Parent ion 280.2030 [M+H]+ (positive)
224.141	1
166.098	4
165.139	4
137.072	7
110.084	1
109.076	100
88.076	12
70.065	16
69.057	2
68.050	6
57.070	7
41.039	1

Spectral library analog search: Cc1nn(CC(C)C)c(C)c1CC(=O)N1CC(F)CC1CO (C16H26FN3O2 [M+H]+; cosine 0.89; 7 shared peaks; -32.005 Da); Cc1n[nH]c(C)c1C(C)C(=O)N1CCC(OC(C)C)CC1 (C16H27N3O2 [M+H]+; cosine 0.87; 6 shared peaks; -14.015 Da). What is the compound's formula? C15H25N3O2. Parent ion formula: C15H26N3O2+. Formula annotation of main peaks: 109.076 C6H9N2+, 88.076 C4H10NO+, 70.065 C4H8N+. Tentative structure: Cc1nn(CC(C)C)c(C)c1CC(=O)N1CC(C)(O)C1. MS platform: Orbitrap ID-X. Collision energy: 60% (normalized).
